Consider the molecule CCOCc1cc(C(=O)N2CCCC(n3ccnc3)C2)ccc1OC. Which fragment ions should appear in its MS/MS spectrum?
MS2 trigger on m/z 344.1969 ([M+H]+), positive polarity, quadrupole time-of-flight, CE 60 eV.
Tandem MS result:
**dominant (over 30%)** 89.039 [C7H5+] / 91.054 [C7H7+] / 119.050 [C8H7O+] / 149.060 [C9H9O2+] / 193.086 [C11H13O3+]
**intermediate (5 to 30%)** 65.039 [C5H5+] / 77.039 [C6H5+] / 121.065 [C8H9O+]
**minor (up to 5%)** 93.070 [C7H9+] / 144.069 / 156.068 / 171.056 / 172.062 / 215.082
